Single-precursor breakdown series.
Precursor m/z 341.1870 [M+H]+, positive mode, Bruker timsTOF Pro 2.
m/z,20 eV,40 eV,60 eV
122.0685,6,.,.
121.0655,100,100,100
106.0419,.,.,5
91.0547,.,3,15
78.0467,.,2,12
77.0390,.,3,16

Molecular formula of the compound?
C20H24N2O3
SMILES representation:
COc1ccc(CN2CCN(C(=O)C3CC3c3ccco3)CC2)cc1
Proposed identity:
1-[2-(furan-2-yl)cyclopropanecarbonyl]-4-[(4-methoxyphenyl)methyl]piperazine
